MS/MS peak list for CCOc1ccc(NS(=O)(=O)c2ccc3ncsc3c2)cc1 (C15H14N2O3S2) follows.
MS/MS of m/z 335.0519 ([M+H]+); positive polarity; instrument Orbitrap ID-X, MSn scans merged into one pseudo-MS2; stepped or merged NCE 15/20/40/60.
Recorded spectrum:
80.0493[1.00] | 109.0520[0.90] | 137.0835[0.88] | 108.0442[0.66] | 53.0386[0.14] | 335.0518[0.10] | 81.0572[0.06] | 82.0412[0.02]
